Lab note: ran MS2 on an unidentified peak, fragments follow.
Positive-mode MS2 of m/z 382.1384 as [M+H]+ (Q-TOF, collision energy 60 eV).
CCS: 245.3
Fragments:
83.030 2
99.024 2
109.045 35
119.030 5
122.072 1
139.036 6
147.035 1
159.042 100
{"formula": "C18H18F3N3O3", "smiles": "CCOC(=O)N1CCc2nn(Cc3cccc(C(F)(F)F)c3)c(=O)cc2C1", "name": "ethyl 3-oxo-2-{[3-(trifluoromethyl)phenyl]methyl}-2H,3H,5H,6H,7H,8H-pyrido[4,3-c]pyridazine-6-carboxylate"}
